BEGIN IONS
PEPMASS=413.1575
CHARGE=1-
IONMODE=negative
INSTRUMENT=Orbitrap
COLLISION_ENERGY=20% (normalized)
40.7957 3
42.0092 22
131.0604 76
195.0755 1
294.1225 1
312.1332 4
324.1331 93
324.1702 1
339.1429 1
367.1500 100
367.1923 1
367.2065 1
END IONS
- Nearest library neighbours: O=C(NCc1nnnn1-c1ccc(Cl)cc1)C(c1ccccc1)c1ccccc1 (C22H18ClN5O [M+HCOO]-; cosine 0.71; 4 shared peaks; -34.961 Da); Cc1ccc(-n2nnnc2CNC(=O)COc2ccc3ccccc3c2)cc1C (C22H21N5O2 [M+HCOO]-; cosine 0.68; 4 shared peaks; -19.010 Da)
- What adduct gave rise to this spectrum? [M+HCOO]-
- Mass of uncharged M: 368.1597
- From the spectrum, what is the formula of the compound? C18H20N6O3
- What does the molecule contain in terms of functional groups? amide, methoxy, benzene ring, pyridine
- Tentative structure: COCCOc1cc(C(=O)NCc2nnnn2-c2ccc(C)cc2)ccn1
